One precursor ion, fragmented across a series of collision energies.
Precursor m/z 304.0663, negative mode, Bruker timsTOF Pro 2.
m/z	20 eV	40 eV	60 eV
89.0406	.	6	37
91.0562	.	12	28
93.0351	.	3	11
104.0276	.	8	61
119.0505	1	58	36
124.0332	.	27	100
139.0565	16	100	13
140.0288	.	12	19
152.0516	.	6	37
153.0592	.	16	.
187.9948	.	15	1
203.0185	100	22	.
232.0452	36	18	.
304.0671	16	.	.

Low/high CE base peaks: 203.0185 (C8H8FO3S-) / 124.0332 (C7H5FO-).
ADDUCT: [M-H]-
FRAGMENTS: 232.0452 C9H11FNO3S-; 203.0185 C8H8FO3S-; 187.9948 C7H5FO3S-; 139.0565 C8H8FO-; 124.0332 C7H5FO-; 119.0505 C8H7O-
FORMULA: C12H16FNO5S
SMILES: COc1ccc(S(=O)(=O)N(C)C(C)C(=O)O)c(C)c1F
NAME: 2-(N-methyl-3-fluoro-4-methoxy-2-methylbenzenesulfonamido)propanoic acid
